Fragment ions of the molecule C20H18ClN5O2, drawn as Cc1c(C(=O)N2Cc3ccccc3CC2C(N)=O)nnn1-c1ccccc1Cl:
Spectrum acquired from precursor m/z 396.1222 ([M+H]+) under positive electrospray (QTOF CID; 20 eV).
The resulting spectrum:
strong (>30%): 351.1007 379.0961
medium (5-30%): 295.1009 323.0914 194.0389 152.0265
weak (<5%): 152.0348 220.0308 164.0285 295.0937
CCS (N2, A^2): 274.0
